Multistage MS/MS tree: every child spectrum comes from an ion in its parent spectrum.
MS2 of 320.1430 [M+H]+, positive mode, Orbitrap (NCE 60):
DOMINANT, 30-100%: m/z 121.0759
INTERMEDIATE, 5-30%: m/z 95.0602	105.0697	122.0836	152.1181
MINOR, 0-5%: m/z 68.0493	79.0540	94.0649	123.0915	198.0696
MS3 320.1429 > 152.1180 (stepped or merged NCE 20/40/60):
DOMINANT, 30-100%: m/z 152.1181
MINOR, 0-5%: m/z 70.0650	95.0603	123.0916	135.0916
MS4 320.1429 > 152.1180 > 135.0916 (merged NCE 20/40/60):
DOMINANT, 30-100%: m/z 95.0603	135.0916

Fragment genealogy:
C16H22N3O2S+ -(C8H8O2S)-> C8H14N3+ -(H3N)-> C8H11N2+
FORMULA	C16H21N3O2S
SMILES	Cc1cnn(CC2CN(S(=O)(=O)CCc3ccccc3)C2)c1
NAME	4-methyl-1-{[1-(2-phenylethanesulfonyl)azetidin-3-yl]methyl}-1H-pyrazole
